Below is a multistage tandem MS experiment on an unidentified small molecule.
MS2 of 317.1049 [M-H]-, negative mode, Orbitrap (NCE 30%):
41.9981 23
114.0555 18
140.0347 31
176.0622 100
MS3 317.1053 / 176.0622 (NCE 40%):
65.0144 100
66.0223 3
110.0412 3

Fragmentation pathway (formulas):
C15H14FN4O3-, minus C6H7NO3 gives C9H7FN3-
Formula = C15H15FN4O3
Smiles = O=C(Nc1ccnn1-c1ccc(F)cc1)NC1CC(C(=O)O)C1
